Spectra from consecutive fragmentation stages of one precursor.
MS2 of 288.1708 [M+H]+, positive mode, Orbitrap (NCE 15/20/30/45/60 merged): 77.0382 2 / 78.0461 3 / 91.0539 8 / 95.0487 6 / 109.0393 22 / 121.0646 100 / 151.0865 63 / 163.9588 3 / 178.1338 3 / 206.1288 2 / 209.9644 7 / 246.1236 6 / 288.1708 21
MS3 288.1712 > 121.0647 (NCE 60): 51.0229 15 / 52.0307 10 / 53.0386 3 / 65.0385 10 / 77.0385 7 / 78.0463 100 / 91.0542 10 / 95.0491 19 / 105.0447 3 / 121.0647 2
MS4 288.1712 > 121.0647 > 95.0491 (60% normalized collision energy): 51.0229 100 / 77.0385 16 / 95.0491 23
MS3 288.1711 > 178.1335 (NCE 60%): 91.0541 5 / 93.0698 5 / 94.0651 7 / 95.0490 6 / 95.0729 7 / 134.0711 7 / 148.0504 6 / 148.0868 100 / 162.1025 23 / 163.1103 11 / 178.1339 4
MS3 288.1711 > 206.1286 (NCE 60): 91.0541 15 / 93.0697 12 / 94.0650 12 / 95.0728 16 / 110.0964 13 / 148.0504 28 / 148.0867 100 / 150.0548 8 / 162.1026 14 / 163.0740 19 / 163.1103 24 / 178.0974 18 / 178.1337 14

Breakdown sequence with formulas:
C16H22N3O2+ -(C8H13N3O)-> C8H9O+ -(C2H2)-> C6H7O+
formula	C16H21N3O2
smiles	COc1ccc(CNC(=O)c2cnn(C(C)C)c2C)cc1
